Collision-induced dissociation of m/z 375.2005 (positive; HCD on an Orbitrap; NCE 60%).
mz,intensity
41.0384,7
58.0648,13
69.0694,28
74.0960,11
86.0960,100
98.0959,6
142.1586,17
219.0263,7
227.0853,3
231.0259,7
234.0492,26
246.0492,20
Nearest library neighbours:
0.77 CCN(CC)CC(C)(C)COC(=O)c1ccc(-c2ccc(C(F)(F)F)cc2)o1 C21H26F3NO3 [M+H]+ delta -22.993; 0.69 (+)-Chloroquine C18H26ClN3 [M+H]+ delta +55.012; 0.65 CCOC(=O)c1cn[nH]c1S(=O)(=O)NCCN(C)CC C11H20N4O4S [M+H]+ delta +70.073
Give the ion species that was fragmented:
[M+H]+
Based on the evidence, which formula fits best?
C20H27FN4S
Deduce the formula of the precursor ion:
C20H28FN4S+
Proposed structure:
CCN(CC)CCCC(C)Nc1c(C#N)c(SC)nc2ccc(F)cc12
